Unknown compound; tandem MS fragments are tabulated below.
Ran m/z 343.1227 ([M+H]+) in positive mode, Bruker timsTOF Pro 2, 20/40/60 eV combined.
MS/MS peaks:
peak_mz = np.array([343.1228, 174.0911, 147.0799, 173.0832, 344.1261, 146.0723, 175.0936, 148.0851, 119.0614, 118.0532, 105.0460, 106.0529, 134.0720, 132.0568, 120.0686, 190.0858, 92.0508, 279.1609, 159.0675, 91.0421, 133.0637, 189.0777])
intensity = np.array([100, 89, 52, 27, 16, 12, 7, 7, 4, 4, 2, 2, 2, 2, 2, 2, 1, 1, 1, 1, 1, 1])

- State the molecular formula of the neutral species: C17H18N4O2S
- Report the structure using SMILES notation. Cc1ccc(C)c(S(=O)(=O)Nc2cccc(-c3ncn(C)n3)c2)c1
- Identify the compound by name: 2,5-dimethyl-N-[3-(1-methyl-1H-1,2,4-triazol-3-yl)phenyl]benzene-1-sulfonamide
